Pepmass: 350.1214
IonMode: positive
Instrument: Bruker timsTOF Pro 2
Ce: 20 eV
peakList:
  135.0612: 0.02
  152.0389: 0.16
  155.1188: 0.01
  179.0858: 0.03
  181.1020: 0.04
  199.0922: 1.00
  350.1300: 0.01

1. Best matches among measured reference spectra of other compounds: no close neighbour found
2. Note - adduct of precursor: [M+H]+
3. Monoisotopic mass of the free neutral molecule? 349.1148
4. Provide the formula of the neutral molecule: C18H20FNO3S
5. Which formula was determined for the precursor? C18H21FNO3S+
6. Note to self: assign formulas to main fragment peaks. 199.0922 C14H12F+; 152.0389 C4H10NO3S+
7. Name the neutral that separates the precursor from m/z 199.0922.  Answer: C4H9NO3S
8. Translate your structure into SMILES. CCS(=O)(=O)CC(=O)NC(Cc1ccccc1)c1ccccc1F
9. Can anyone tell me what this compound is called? 2-(ethanesulfonyl)-N-[1-(2-fluorophenyl)-2-phenylethyl]acetamide
